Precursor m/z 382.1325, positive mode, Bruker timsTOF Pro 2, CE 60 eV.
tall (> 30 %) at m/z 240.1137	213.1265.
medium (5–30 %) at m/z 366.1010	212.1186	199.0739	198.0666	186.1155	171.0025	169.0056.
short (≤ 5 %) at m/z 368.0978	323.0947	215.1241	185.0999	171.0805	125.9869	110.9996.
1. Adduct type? [M+H]+
2. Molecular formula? C21H20ClN3O2
3. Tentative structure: C(=O)(Nc1ccc(-c2cn3c(n2)CCCC3)cc1)c1ccc(Cl)cc1OC
